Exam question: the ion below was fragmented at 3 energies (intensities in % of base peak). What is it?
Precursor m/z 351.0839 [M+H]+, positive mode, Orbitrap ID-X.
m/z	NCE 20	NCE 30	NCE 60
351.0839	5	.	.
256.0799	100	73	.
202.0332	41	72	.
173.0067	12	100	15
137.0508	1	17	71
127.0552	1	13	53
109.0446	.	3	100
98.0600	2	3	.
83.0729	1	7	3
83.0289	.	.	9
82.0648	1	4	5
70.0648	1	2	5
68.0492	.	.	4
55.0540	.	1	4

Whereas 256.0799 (C12H15FNO2S+) is the most intense fragment under gentle conditions, 109.0446 (C7H6F+) prevails under harsh ones.
Q: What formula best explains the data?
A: C13H19FN2O4S2
Q: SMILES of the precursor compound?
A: Cc1ccc(S(=O)(=O)N2CCCC(NS(C)(=O)=O)C2)cc1F
